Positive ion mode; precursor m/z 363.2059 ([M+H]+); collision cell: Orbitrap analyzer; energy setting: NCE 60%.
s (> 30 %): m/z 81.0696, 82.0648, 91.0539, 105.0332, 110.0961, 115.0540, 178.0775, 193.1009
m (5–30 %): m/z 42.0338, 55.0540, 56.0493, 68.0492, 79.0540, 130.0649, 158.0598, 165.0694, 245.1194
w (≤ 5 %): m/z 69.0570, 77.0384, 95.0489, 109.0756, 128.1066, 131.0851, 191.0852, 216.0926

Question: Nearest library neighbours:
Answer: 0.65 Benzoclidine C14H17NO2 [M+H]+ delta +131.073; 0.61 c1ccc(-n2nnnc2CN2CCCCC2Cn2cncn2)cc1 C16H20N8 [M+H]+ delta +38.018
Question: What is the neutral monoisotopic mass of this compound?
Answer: 362.1994
Question: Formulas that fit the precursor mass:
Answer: C18H27ClN6 (+0.1 ppm), C23H26N2O2 (-2.2 ppm), C12H28F2N4O6 (+2.6 ppm), C17H31ClF4O (-3.7 ppm), C16H31N2O5P (+4.3 ppm); 21 CHNOPSFCl formulas within 5 ppm
Question: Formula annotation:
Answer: C23H26N2O2
Question: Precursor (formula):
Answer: C23H27N2O2+
Question: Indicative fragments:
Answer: 91.0539 = benzyl/tropylium
Question: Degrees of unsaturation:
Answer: 12
Question: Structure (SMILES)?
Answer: c1ccc2c(c1)CCN(C(=O)OC1CN3CCC1CC3)C2c1ccccc1
Question: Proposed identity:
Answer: Solifenacin
